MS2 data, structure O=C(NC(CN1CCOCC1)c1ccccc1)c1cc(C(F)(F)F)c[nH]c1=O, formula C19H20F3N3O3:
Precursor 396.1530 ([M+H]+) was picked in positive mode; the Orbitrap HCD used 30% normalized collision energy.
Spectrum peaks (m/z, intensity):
m/z | интенсивность
----- | -----
120.0807 | 46.6
121.0648 | 4.5
189.0272 | 19.5
190.1227 | 100.0
208.0218 | 15.0
291.0744 | 11.8
309.0849 | 84.9
396.1531 | 6.4
